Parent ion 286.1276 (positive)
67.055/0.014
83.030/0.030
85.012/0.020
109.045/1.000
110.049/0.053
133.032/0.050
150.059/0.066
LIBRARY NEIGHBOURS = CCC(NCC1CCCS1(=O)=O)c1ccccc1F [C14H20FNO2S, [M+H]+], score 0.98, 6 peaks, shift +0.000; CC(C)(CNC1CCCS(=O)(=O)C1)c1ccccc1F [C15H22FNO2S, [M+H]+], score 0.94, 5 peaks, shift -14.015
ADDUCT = [M+H]+
NEUTRAL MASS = 285.1199
CANDIDATE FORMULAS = C14H20FNO2S (+1.6 ppm), C9H15F4N5O (-3.3 ppm), C11H22Cl2FN3 (+10.0 ppm); 20 CHNOPSFCl formulas within 10 ppm
FORMULA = C14H20FNO2S
DIAGNOSTIC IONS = 109.045 = fluorobenzyl
SMILES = CC(Cc1ccccc1F)NCC1CCCS1(=O)=O
INSTRUMENT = Bruker timsTOF Pro 2
COLLISION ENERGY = 40 eV
CCS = 161.9
